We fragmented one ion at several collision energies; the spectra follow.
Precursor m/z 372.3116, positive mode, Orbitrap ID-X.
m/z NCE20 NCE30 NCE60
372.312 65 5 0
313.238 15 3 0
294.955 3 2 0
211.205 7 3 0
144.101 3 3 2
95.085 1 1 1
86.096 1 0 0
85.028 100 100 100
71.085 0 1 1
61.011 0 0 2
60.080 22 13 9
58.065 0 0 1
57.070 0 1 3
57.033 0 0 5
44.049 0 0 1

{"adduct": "[M]+", "fragments": "313.238 C18H33O4+, 85.028 C4H5O2+, 60.080 C3H10N+", "formula": "C21H42NO4+", "np_class": "Fatty acids / Fatty esters", "smiles": "CCCCCCCCCCCCCC(=O)OC(CC(=O)O)C[N+](C)(C)C", "name": "Tetradecanoylcarnitine", "reported_from": "Homo sapiens"}
